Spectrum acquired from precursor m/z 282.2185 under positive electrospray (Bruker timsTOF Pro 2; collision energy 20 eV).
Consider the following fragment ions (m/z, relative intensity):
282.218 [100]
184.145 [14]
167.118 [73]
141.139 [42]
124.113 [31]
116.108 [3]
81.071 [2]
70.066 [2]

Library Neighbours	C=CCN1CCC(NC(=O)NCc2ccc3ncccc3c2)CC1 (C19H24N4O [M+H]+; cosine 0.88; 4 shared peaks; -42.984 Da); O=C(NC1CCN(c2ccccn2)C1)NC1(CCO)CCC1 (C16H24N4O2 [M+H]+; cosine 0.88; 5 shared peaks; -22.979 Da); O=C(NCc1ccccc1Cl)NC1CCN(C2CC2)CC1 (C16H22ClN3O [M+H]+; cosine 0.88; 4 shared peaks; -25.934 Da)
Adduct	[M+H]+
Formula	C15H27N3O2
Fragments	184.145 C9H18N3O+; 167.118 C9H15N2O+; 141.139 C8H17N2+; 124.113 C8H14N+
Groups	alcohol, tertiary amine, urea, piperidine
Smiles	CC(CO)(NC(=O)NC1CCN(C2CC2)CC1)C1CC1
